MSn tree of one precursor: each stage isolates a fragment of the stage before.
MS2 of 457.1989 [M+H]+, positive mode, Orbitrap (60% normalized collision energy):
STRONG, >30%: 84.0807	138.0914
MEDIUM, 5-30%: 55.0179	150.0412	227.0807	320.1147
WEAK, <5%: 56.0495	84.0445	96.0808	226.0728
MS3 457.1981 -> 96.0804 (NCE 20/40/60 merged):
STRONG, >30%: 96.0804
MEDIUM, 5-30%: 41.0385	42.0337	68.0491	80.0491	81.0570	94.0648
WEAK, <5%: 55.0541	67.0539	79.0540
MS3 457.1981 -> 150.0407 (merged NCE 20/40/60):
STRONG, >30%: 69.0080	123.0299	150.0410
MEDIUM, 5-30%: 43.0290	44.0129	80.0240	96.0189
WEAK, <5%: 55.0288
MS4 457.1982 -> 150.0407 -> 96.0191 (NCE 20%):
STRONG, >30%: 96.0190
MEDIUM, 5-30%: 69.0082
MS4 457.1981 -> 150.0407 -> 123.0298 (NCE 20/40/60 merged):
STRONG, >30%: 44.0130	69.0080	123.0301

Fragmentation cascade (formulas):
C25H25N6O3+ -(C19H15N5O3)-> C6H10N+
C25H25N6O3+ -(C20H21NO2)-> C5H4N5O+ -(C2H2N2)-> C3H2N3O+
C25H25N6O3+ -(C20H21NO2)-> C5H4N5O+ -(CHN)-> C4H3N4O+
Question: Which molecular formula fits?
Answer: C25H24N6O3
Question: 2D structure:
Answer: C=CC(=O)N1CCCC(n2c(=O)n(-c3ccc(Oc4ccccc4)cc3)c3c(N)ncnc32)C1
